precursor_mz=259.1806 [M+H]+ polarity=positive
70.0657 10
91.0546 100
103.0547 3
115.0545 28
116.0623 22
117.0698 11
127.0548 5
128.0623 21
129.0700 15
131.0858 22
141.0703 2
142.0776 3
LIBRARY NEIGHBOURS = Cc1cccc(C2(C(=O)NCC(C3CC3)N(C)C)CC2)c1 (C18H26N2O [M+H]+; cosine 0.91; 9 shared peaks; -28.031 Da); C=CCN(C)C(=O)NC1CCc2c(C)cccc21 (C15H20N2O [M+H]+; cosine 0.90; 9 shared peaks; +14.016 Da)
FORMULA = C16H22N2O
GROUPS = urea, benzene ring, pyrrolidine
SMILES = C1CCC(CC2CCCN2C(N)=O)c2ccccc21
INSTRUMENT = Bruker timsTOF Pro 2
COLLISION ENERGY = 60 eV
CCS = 160.9
